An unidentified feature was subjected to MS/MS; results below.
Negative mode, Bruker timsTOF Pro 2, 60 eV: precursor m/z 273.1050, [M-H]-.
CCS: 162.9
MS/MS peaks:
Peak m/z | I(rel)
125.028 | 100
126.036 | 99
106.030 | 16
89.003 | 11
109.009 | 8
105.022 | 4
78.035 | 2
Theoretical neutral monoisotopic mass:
274.1118
What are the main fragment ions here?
126.036 C6H5FNO-, 125.028 C6H4FNO-, 109.009 C6H2FO-, 106.030 C6H4NO-, 105.022 C6H3NO-, 89.003 C6HO-
Assignment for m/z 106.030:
C6H4NO-
Best-fit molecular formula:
C15H15FN2O2
Substance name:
N-(5-fluoro-2-hydroxyphenyl)-4-(pyridin-2-yl)butanamide
What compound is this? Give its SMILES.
O=C(CCCc1ccccn1)Nc1cc(F)ccc1O
